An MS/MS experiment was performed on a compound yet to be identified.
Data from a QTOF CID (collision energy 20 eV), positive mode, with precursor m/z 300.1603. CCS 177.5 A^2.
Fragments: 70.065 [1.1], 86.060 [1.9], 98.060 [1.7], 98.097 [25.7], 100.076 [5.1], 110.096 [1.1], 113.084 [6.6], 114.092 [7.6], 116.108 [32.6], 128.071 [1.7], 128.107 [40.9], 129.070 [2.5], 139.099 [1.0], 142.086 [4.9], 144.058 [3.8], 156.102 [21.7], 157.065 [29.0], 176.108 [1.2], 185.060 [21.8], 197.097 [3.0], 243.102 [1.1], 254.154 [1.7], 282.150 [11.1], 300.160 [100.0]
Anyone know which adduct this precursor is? [M+H]+
Empirical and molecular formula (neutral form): C18H21NO3
Assigned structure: CC1CN(C(=O)COc2ccc3ccccc3c2)CC(C)O1
